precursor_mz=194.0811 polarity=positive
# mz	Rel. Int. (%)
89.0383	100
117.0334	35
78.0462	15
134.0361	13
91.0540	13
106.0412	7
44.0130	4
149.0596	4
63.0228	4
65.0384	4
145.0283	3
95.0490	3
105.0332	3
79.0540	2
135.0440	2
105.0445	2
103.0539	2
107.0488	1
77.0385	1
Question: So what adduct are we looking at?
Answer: [M+H]+
Question: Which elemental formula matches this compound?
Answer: C10H11NO3
Question: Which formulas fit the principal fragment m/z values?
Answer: 149.0596 C9H9O2+, 134.0361 C8H6O2+, 117.0334 C8H5O+, 106.0412 C7H6O+, 91.0540 C7H7+, 89.0383 C7H5+, 78.0462 C6H6+, 44.0130 CH2NO+
Question: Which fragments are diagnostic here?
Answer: 91.0540 = benzyl/tropylium
Question: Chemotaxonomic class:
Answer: Cinnamic acids and derivatives / Hydroxycinnamic acids and derivatives
Question: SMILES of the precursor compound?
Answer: COc1cc(C=CC(N)=O)ccc1O
Question: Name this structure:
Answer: Ferulamide
Question: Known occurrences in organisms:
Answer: Hypecoum imberbe
Question: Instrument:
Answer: Orbitrap ID-X
Question: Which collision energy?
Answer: NCE 60
